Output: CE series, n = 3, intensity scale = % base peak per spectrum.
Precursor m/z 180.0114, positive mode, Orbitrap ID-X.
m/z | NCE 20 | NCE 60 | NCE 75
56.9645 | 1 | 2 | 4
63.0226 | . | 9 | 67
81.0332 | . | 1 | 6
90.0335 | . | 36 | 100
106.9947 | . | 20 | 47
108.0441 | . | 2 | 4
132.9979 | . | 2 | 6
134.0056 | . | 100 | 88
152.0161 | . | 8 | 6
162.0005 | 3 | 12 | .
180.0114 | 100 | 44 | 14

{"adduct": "[M+H]+", "fragments": "162.0005 C8H4NOS+; 134.0056 C7H4NS+", "formula": "C8H5NO2S", "smiles": "O=C(O)c1csc2cccnc12", "name": "thieno[3,2-b]pyridine-3-carboxylic acid"}
